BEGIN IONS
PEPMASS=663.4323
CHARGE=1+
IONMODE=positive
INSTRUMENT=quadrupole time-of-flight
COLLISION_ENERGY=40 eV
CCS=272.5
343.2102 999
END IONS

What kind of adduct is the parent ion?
[2M+Na]+
Neutral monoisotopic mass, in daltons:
320.2212
Which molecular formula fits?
C17H28N4O2
double_bond_equivalents:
6
